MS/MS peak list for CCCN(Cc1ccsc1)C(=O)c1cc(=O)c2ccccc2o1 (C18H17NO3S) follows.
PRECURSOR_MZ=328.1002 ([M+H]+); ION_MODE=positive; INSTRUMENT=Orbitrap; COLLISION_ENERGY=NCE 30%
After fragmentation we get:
**s [above 30% of base peak]** 97.010; 147.044
**m [5-30%]** 328.100; 154.068; 159.044
**w [below 5%]** 244.097; 229.032
